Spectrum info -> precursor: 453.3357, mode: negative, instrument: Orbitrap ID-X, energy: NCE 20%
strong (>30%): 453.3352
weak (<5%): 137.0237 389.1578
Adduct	[M-H]-
Precursor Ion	C30H45O3-
Formula	C30H46O3
Np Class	Terpenoids / Triterpenoids
Smiles	C=C(C)C1CCC2(C(=O)O)CCC3(C)C(CCC4C5(C)CCC(=O)C(C)(C)C5CCC43C)C12
Name	Betulonic acid
Reported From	Viscum coloratum, Monteverdia cuzcoina, Maytenus boaria and 9 more
